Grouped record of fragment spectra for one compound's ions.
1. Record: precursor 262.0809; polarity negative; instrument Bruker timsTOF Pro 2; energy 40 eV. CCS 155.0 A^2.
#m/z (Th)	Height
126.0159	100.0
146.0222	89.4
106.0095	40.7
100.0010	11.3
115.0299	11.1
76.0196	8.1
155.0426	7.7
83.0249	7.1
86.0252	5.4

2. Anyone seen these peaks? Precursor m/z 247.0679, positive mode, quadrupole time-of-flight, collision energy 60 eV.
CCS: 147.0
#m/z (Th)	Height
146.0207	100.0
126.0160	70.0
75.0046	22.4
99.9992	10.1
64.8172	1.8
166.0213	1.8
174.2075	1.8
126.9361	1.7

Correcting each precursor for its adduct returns 263.0882 from 262.0809 as [M-H]-; 263.0872 from 247.0679 as [M+H-NH3]+.
Formula	C10H12F3N3O2
Fragments	from the [M+H-NH3]+ precursor, 146.0207 C6H3F3N+
Name	N-(2-amino-3-hydroxypropyl)-5-(trifluoromethyl)pyridine-2-carboxamide
Smiles	NC(CO)CNC(=O)c1ccc(C(F)(F)F)cn1
